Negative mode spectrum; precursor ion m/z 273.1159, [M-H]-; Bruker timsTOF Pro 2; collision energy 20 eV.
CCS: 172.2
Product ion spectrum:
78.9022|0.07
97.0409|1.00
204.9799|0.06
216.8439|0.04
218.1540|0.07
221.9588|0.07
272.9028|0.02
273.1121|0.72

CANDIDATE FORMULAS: C14H15FN4O (+0.7 ppm), C11H16F2N4O2 (-3.5 ppm), C9H15F5N4 (+5.4 ppm), C7H20FN4O4P (+9.3 ppm), C16H18O4 (+9.7 ppm); 22 CHNOPSFCl formulas within 10 ppm
FORMULA: C14H15FN4O
GROUPS: amide, benzene ring, aryl fluoride
SMILES: O=C(Cn1ccnn1)NCC1(c2ccc(F)cc2)CC1
